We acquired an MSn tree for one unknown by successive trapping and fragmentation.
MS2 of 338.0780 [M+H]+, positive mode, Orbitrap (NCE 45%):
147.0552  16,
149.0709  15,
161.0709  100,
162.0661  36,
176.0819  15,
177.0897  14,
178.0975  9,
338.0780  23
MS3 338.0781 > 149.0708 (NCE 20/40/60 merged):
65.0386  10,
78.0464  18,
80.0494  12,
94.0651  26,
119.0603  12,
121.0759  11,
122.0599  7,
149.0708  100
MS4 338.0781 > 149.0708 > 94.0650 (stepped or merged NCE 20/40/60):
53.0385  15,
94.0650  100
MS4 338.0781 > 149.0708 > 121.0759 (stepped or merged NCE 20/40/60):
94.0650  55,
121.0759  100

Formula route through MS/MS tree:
C12H15F3N3O3S+ -(C4H6F3NO2S)-> C8H9N2O+ -(C2HNO)-> C6H8N+
C12H15F3N3O3S+ -(C4H6F3NO2S)-> C8H9N2O+ -(CO)-> C7H9N2+
Elemental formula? C12H14F3N3O3S. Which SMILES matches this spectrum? Cn1nccc1-c1ccc(CNS(=O)(=O)CCC(F)(F)F)o1.
